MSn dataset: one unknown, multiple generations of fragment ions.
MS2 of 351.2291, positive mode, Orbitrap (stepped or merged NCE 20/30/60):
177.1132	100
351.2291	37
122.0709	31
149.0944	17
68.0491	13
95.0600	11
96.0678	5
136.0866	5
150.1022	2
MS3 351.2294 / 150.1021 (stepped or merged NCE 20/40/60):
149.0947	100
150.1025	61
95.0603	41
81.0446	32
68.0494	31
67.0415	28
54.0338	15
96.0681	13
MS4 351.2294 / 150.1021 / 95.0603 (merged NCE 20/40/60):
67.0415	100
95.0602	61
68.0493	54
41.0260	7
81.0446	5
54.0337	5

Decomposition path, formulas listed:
C20H27N6+, minus C12H15N3 gives C8H12N3+, minus C3H5N gives C5H7N2+
Q: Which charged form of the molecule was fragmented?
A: [M+H]+
Q: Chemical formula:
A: C20H26N6
Q: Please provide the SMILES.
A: CC(C)(C)c1nc2ccccc2n1C1CN(Cc2nnc3n2CCC3)C1
